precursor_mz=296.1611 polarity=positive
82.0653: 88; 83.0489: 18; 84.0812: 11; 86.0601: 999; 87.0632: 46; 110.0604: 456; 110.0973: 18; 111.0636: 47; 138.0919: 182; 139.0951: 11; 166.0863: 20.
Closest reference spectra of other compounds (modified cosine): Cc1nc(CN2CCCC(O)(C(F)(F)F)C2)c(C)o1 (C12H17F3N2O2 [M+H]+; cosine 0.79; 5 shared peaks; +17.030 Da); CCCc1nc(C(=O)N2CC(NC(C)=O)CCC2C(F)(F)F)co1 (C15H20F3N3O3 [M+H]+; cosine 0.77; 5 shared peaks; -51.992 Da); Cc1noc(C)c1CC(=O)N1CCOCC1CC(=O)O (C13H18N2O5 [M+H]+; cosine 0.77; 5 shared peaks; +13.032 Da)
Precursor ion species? [M+H]+
Candidate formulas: C14H21N3O4 (+2.1 ppm), C15H17N7 (-2.4 ppm), C17H20F3N (-3.3 ppm), C15H22FN3S (+6.7 ppm); 19 CHNOPSFCl formulas within 10 ppm
Composition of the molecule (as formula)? C14H21N3O4
Assigned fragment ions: 138.0919 C8H12NO+; 110.0604 C6H8NO+; 86.0601 C4H8NO+; 82.0653 C5H8N+
To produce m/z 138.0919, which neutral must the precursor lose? C6H10N2O3
Connectivity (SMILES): CCc1noc(CC)c1CC(=O)N1CCOCC1C(N)=O
Instrument: Bruker timsTOF Pro 2
Which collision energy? 40 eV
Collision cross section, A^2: 167.7
